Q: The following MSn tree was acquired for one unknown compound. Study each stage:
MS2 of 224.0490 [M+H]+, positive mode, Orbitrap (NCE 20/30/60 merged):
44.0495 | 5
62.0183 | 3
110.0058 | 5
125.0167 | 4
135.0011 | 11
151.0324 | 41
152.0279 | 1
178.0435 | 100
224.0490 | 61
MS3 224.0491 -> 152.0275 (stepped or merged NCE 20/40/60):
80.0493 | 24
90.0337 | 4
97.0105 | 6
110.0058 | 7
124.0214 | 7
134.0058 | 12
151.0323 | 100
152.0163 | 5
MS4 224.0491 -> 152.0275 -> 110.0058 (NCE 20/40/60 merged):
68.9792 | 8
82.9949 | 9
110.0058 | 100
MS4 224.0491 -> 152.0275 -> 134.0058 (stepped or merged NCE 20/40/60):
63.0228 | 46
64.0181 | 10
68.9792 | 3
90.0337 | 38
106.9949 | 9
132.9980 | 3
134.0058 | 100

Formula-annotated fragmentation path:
C9H10N3O2S+ -(C3H4O2)-> C6H6N3S+ -(CH2N2)-> C5H4NS+
FORMULA: C9H9N3O2S
SMILES: c1cc2c(NC(C)C(=O)O)ncnc2s1
